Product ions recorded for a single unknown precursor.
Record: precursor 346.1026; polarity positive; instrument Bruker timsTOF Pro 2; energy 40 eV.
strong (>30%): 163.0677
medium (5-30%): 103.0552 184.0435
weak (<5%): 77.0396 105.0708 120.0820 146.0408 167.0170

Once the [M+H]+ adduct is accounted for, M = 346.1026 - 1.0073 = 345.0953 Da.
Taking C17H16FN3O2S from the 82 candidates at 10 ppm (+1.7 ppm error, RDBE 11).
Product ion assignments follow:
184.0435 C8H10NO2S+, loss of C9H7FN2
163.0677 C9H8FN2+, loss of C8H9NO2S
These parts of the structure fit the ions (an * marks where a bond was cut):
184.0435 *C(C)c1cccc(S(N)(=O)=O)c1
163.0677 *Nc1ccnc2cc(F)ccc12
Hence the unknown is CC(Nc1ccnc2cc(F)ccc12)c1cccc(S(N)(=O)=O)c1, corresponding to C17H16FN3O2S.
